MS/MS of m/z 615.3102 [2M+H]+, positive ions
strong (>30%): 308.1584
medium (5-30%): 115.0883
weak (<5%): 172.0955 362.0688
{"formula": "C13H20F3N3O2", "groups": "lactam; urea; trifluoromethyl", "smiles": "CN1CCC(NC(=O)NC2CCCC(C(F)(F)F)C2)C1=O", "name": "3-(1-methyl-2-oxopyrrolidin-3-yl)-1-[3-(trifluoromethyl)cyclohexyl]urea", "instrument": "Bruker timsTOF Pro 2", "collision_energy": "stepped 20/40/60 eV", "ccs": "225.3"}
